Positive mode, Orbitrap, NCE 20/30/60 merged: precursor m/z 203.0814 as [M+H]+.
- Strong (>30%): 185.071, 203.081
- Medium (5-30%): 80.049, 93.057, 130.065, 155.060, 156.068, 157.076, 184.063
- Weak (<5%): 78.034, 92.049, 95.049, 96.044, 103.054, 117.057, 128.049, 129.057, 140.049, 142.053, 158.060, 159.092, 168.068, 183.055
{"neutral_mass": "202.0742", "precursor_ion": "C11H11N2O2+", "neutral_losses": "H2O (water) to 185.071; CH2O2 (formic acid (or H2O + CO)) to 157.076", "formula": "C11H10N2O2", "smiles": "O=C(O)c1cccn1Cc1ccncc1", "name": "1-(pyridin-4-ylmethyl)-1H-pyrrole-2-carboxylic acid"}
